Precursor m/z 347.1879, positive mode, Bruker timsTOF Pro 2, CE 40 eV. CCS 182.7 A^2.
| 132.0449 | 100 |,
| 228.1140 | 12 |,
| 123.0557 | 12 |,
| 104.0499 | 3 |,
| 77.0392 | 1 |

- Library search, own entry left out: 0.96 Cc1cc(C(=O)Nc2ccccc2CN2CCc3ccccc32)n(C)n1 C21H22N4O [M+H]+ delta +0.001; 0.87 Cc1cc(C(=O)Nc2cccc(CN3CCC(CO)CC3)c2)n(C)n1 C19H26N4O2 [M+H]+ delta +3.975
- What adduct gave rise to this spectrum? [M+H-H2O]+
- What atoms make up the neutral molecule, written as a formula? C21H24N4O2
- Note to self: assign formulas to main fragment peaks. 228.1140 C13H14N3O+; 132.0449 C8H6NO+
- Structure, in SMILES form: [nH]1ccc2cc(CN(CC)CC(=O)Nc3cccc(NC(C)=O)c3)ccc12
